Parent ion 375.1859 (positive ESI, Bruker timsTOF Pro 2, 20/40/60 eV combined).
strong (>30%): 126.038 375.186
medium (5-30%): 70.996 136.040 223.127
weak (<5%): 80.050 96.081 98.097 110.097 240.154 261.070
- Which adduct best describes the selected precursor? [M+H]+
- Neutral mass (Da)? 374.1776
- Formula, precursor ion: C19H27N4O2S+
- MS2 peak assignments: 240.154 C12H22N3S+, 223.127 C12H19N2S+, 136.040 C7H6NO2+, 126.038 C6H8NS+, 96.081 C6H10N+
- What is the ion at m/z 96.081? C6H10N+
- Mass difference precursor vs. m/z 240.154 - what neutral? C7H5NO2
- Anyone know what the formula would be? C19H26N4O2S
- How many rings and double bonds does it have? 9
- Moieties: amide, phenol, tertiary amine, pyridine, piperidine, thiazole
- Report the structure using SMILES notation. CCc1nc(CN2CCC(CNC(=O)c3c(C)ccnc3O)CC2)cs1
